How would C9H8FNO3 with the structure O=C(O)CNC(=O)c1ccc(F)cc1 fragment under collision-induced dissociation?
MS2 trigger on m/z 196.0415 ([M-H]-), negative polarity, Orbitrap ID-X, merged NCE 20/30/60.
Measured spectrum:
s (over 30%): 95.0298, 152.0512, 196.0410. m (5 to 30%): 93.0342. w (up to 5%): 139.0197, 150.0357.
